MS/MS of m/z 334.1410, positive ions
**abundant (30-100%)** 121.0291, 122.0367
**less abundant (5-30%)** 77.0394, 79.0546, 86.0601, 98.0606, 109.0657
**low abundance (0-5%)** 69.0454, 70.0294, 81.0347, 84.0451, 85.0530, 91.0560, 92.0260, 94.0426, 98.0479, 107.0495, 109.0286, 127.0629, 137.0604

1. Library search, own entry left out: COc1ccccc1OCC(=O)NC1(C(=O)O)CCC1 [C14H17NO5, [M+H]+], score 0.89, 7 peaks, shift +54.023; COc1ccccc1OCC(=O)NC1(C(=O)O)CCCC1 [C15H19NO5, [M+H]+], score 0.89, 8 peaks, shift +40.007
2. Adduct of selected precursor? [M+H]+
3. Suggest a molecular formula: C16H19N3O5
4. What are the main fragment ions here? 122.0367 C5H4N3O+, 121.0291 C7H5O2+, 98.0606 C5H8NO+, 86.0601 C4H8NO+, 77.0394 C6H5+
5. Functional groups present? amide, methoxy, benzene ring, morpholine
6. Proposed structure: c1ccc(OCC(=O)N2CCOCC2c2nc(C)no2)c(OC)c1
7. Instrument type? Bruker timsTOF Pro 2
8. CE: 60 eV
9. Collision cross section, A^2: 176.7
